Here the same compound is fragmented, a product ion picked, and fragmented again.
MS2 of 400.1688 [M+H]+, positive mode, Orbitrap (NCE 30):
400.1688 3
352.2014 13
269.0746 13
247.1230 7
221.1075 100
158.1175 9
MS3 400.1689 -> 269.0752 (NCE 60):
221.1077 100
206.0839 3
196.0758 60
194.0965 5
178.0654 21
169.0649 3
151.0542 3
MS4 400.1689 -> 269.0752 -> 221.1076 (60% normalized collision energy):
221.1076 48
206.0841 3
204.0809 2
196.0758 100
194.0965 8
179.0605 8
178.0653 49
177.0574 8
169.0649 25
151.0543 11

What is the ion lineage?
C21H26N3O3S+ -(C6H13NO2)-> C15H13N2OS+ -(OS)-> C15H13N2+
Formula: C21H25N3O3S
What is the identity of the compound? Quetiapine Sulfoxide
SMILES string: c12ccccc1[S+]([O-])c1ccccc1C(N1CCN(CCOCCO)CC1)=N2
